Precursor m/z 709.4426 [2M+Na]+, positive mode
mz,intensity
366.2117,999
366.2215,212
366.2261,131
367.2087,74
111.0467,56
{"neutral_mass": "343.2260", "formula": "C20H29N3O2", "rdbe": "8", "smiles": "CC1CCCN(CC(=O)N2CCC(C(=O)Nc3ccccc3)CC2)C1", "instrument": "Bruker timsTOF Pro 2", "collision_energy": "stepped 20/40/60 eV"}
